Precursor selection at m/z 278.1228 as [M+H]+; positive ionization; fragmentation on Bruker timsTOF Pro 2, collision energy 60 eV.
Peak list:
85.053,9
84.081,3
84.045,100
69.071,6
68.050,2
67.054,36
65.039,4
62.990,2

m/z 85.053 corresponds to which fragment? C4H7NO+. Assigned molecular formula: C12H20FNO3S. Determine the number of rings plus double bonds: 3. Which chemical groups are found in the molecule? amide. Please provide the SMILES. O=C(CS(=O)(=O)C1CCCC1)NC1CC(CF)C1.
